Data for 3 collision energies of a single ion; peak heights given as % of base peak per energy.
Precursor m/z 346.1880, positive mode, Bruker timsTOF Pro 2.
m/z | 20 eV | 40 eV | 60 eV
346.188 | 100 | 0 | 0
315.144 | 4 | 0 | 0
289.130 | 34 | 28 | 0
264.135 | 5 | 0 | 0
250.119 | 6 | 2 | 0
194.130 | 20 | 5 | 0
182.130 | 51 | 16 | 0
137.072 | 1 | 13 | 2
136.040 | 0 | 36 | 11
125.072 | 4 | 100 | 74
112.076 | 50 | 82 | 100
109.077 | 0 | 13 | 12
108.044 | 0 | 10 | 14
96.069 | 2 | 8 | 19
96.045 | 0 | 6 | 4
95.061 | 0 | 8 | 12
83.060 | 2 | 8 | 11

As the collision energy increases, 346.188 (C17H24N5O3+) gives way to 112.076 (C6H10NO+) as the dominant ion.
Adduct: [M+H]+
Formula: C17H23N5O3
Smiles: CN1CCOC(CNC(=O)c2ncoc2C2CC2)C1c1cncn1C
